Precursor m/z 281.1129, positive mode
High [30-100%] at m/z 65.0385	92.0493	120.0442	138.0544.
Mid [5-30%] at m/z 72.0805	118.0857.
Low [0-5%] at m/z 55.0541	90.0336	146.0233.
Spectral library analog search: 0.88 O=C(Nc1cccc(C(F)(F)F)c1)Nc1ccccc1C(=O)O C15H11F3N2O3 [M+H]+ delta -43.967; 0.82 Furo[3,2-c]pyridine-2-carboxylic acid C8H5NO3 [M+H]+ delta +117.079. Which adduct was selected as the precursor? [M+H]+. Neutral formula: C13H16N2O5. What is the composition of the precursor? C13H17N2O5+. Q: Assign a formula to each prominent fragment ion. 138.0544 C7H8NO2+; 120.0442 C7H6NO+; 92.0493 C6H6N+; 72.0805 C4H10N+; 65.0385 C5H5+. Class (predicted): Carboxylic acids and derivatives / Amino acids, peptides, and analogues. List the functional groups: carboxylic acid; urea; benzene ring. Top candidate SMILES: CC(C)C(NC(=O)Nc1ccccc1C(=O)O)C(=O)O. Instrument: Orbitrap ID-X, MSn scans merged into one pseudo-MS2. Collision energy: NCE 15/20/40/60 merged.
